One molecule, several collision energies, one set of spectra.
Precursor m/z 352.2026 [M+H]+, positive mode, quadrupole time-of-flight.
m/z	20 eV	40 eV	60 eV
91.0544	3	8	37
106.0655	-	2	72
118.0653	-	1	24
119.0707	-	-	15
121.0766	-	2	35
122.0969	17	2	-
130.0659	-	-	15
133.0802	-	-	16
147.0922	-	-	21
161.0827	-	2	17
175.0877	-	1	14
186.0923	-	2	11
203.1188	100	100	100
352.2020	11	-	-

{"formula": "C21H25N3O2", "smiles": "CC(Nc1ccc(N2CCCC2=O)cc1)C(=O)N(C)Cc1ccccc1"}
